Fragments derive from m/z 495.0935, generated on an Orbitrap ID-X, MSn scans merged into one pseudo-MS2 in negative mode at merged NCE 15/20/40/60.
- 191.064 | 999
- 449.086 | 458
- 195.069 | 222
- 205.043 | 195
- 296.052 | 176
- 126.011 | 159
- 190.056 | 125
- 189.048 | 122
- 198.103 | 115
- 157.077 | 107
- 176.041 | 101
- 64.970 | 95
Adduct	[M+HCOO]-
Formula	C20H23ClN4O2S2
Fragments	449.086 C20H22ClN4O2S2-, 195.069 C10H12ClN2-, 191.064 C10H11N2S-, 190.056 C10H10N2S-, 126.011 C6H5ClN-
Neutral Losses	CH2O2 (formic acid from the adduct) to 449.086
Class	Piperazines
Smiles	Cc1cc(-c2c(C)sc(C)c2S(=O)(=O)N2CCN(c3cccc(Cl)c3)CC2)n[nH]1
Name	1-(3-CHLOROPHENYL)-4-{[2,5-DIMETHYL-4-(3-METHYL-1H-PYRAZOL-5-YL)THIOPHEN-3-YL]SULFONYL}PIPERAZINE
